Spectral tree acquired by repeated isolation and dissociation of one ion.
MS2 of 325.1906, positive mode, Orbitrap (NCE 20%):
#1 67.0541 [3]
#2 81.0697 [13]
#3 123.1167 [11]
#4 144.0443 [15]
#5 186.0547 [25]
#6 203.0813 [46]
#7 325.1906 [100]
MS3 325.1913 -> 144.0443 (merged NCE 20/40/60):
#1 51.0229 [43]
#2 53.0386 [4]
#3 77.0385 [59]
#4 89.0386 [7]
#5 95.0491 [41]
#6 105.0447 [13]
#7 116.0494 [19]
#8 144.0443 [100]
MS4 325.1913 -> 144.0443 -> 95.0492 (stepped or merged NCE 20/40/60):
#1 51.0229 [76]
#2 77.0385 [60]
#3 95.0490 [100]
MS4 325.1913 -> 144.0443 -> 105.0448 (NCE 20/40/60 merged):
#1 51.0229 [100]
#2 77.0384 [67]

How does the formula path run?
C20H25N2O2+ -(C11H19NO)-> C9H6NO+
Adduct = [M+H]+
Formula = C20H24N2O2
Smiles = Cc1onc(-c2ccccc2)c1C(=O)NC(C)C1CC2CCC1C2
